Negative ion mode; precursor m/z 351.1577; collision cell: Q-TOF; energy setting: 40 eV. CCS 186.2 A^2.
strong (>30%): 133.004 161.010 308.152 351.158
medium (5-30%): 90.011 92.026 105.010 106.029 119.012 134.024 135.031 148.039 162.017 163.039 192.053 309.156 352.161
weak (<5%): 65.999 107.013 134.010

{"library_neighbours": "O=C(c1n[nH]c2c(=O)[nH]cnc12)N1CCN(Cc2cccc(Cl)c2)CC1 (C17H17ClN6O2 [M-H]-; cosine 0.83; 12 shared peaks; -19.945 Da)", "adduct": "[M-H]-", "candidate_formulas": "C18H20N6O2 (+0.6 ppm), C15H29FN2O2S2 (-1.3 ppm), C16H25N4O3P (-4.1 ppm); 59 CHNOPSFCl formulas within 10 ppm", "formula": "C18H20N6O2", "fragments": "192.053 C7H6N5O2-, 161.010 C6HN4O2-", "groups": "amide, aniline nitrogen, benzene ring, pyrrolidine, pyrazole, pyrimidine", "smiles": "CN(Cc1ccccc1N1CCCC1)C(=O)c1n[nH]c2c(=O)[nH]cnc12"}
